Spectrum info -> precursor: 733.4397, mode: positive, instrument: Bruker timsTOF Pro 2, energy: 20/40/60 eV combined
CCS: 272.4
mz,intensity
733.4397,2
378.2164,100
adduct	[2M+Na]+
neutral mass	355.2260
formula	C21H29N3O2
